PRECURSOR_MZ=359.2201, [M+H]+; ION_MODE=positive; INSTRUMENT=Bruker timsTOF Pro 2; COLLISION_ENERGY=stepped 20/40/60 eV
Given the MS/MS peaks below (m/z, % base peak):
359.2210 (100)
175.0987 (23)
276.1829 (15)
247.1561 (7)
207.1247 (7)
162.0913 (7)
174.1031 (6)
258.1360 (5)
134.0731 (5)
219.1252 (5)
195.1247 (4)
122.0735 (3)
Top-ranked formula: C18H26N6O2
What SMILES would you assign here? CN(C)C(=O)c1nc(C)c(C)c(N2CCC(NCc3cc(C)on3)C2)n1
